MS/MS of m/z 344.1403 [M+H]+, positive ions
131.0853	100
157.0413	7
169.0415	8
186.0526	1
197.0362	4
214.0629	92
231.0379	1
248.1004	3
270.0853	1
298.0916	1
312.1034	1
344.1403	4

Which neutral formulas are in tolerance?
C20H22ClNO2 (-2.6 ppm), C21H17N3O2 (+2.8 ppm), C12H24Cl2FN5O (-3.4 ppm), C14H27Cl2NO4 (+3.8 ppm), C11H15F2N9O2 (+3.9 ppm); 30 CHNOPSFCl formulas within 5 ppm
Provide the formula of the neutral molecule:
C20H22ClNO2
Assigned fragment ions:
214.0629 C10H13ClNO2+; 197.0362 C10H10ClO2+; 169.0415 C9H10ClO+; 157.0413 C8H10ClO+; 131.0853 C10H11+
Canonical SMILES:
Cc1cc(OCC(=O)NC2CCCc3ccccc32)cc(C)c1Cl
MS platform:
Orbitrap ID-X
CE:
15% (normalized)
